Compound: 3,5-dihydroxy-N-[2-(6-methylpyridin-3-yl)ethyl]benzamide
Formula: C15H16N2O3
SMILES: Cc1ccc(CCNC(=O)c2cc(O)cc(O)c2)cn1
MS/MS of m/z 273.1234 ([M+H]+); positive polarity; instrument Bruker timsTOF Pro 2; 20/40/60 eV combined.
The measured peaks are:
<pre>
* 77.040 64 [C6H5+]
* 92.050 64 [C6H6N+]
* 104.051 23 [C7H6N+]
* 106.066 51 [C7H8N+]
* 107.074 73 [C7H9N+]
* 120.082 912 [C8H10N+]
* 273.124 999 [C15H17N2O3+]
</pre>
